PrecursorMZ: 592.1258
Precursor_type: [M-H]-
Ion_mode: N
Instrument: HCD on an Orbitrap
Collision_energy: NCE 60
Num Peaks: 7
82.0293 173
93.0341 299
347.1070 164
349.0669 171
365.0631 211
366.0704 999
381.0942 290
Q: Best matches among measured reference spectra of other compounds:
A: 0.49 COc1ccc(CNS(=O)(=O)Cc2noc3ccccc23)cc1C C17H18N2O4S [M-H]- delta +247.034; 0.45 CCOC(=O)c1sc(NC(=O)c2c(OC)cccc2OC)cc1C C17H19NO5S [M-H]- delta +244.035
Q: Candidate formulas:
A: C34H27NO5S2 (0.0 ppm), C30H28Cl2F3NO4 (-2.8 ppm), C24H32Cl2F2N5O2PS (-4.8 ppm); 395 CHNOPSFCl formulas within 5 ppm
Q: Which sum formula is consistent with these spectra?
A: C34H27NO5S2
Q: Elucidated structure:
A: COc1ccc(C(=O)c2ccccc2-c2ccc3c(c2)S(=O)(=O)Cc2cc(C(=O)NCc4ccc(C)cc4)sc2-3)cc1
